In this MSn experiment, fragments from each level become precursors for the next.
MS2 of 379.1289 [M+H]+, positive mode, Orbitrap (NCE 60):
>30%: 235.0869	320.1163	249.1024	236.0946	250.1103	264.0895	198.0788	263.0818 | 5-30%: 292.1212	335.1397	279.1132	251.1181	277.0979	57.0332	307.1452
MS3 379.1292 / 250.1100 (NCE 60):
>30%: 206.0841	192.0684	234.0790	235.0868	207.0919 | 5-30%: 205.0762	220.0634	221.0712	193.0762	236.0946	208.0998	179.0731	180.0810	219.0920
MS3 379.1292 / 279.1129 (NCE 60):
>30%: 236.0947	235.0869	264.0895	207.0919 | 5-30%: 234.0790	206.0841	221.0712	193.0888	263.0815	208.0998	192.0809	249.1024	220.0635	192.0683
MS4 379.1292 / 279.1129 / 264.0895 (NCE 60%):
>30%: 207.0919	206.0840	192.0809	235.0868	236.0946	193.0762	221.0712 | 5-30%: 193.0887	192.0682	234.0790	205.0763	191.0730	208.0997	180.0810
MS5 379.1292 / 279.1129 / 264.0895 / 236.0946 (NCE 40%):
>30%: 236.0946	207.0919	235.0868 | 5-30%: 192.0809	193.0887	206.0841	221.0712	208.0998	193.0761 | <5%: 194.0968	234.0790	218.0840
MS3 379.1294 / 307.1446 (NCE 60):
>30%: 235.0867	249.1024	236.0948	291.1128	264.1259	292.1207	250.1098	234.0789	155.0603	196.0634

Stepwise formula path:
C21H19N2O5+, minus C5H5O4 gives C16H14N2O+
C21H19N2O5+, minus C4H4O3 gives C17H15N2O2+, minus CH3 gives C16H12N2O2+, minus CO gives C15H12N2O+
C21H19N2O5+, minus C2O3 gives C19H19N2O2+
FORMULA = C21H18N2O5
CLASS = Alkaloids and derivatives / Camptothecins
NP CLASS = Alkaloids > Tryptophan alkaloids
SMILES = CCC1(O)C(=O)OCc2c1cc1n(c2=O)Cc2cc3c(OC)cccc3nc2-1
NAME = 9-Methoxycamptothecin
